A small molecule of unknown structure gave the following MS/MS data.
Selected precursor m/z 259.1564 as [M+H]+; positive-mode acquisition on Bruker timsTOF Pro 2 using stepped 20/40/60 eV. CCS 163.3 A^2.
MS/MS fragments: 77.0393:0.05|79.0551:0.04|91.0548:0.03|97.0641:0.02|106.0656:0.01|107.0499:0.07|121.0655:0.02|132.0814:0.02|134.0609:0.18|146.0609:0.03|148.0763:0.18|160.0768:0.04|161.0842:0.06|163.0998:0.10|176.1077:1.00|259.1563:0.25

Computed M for [M+H]+: 259.1564 - 1.0073 = 258.1491
Searched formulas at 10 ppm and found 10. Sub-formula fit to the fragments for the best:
C11H19FN4O2 -0.3 ppm, 100%
C12H23N2O2P -2.3 ppm, 22%
C6H20ClFN8 +3.0 ppm, 26%
C14H18N4O +4.1 ppm, 100%
C11H22N4OS -8.9 ppm, 22%
Equal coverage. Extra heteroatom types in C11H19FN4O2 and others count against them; C14H18N4O stands (+4.1 ppm, RDBE 8).
Can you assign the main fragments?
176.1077 C11H14NO+, loss of C3H5N3
160.0768 C10H10NO+, loss of C4H9N3
148.0763 C9H10NO+, loss of C5H9N3
134.0609 C8H8NO+, loss of C6H11N3
107.0499 C7H7O+, loss of C7H12N4
79.0551 C6H7+, loss of C8H12N4O
77.0393 C6H5+, loss of C8H14N4O; phenyl
Pretty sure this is Cc1ccc2c(c1)OC(C)CN2Cc1cnnn1C - formula checks out as C14H18N4O.
